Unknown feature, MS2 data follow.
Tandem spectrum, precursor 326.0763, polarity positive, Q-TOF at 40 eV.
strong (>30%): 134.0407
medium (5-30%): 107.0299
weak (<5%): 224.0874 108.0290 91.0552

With [M+H]+ as the ion type, we get M = 326.0763 - 1.0073 = 325.0690.
74 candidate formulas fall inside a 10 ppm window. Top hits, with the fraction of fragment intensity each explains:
C12H15F3NO4P -0.2 ppm, 100%
C9H14ClF2N7S +0.7 ppm, 100%
C17H12FN3OS +1.6 ppm, 100%
C14H13F2N3O2S -1.9 ppm, 100%
No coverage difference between C17H12FN3OS and C12H15F3NO4P was observed; formula = C17H12FN3OS (+1.6 ppm, RDBE 13).
Breaking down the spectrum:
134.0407 C8H5FN+, loss of C9H8N2OS
107.0299 C7H4F+, loss of C10H9N3OS
Bond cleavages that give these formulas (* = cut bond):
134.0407 *Cc1cc(C#N)ccc1F
107.0299 *Cc1cc(*)ccc1F
The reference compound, C(Sc1nnc(Cc2ccccc2)o1)c1cc(C#N)ccc1F, has the formula C17H12FN3OS.
